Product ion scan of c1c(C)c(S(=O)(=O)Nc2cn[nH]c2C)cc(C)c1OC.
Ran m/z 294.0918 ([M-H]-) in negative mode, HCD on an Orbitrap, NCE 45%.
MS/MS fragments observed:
[63.9619, 339]
[120.0575, 98]
[136.0524, 172]
[146.0605, 179]
[148.0762, 999]
[185.0271, 145]
[199.0427, 390]
[214.0980, 111]
